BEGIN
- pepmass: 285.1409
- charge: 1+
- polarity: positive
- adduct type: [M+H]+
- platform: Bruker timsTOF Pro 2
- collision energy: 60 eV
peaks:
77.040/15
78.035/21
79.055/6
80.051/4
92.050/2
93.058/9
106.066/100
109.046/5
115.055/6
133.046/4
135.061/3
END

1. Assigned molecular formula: C17H17FN2O
2. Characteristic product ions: 109.046 = fluorobenzyl
3. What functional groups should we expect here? amide, benzene ring, pyridine, aryl fluoride
4. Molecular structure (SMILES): O=C(NCCc1cccnc1)C1(c2ccc(F)cc2)CC1
